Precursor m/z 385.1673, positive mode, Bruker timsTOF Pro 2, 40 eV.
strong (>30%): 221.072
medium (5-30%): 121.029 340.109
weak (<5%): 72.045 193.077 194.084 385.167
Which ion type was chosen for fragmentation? [M+H]+. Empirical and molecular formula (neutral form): C23H20N4O2. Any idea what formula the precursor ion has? C23H21N4O2+. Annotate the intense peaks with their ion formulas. 340.109 C21H14N3O2+; 221.072 C14H9N2O+; 72.045 C3H6NO+. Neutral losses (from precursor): C2H7N (dimethylamine or ethylamine) to 340.109. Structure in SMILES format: CN(C)C(=O)c1ccc(NC(=O)c2ccc(-n3cnc4ccccc43)cc2)cc1. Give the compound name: 4-(1H-1,3-benzodiazol-1-yl)-N-[4-(dimethylcarbamoyl)phenyl]benzamide.
